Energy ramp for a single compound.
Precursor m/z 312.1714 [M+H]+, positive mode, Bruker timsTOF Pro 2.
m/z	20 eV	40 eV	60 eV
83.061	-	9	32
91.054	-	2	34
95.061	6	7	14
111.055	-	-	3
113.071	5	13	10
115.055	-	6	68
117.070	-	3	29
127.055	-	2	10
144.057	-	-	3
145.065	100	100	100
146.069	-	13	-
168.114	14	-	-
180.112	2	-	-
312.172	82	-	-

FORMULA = C18H21N3O2
SMILES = C1CC(NCc2c(C)oc3ccccc23)C(c2ccnn2C)O1
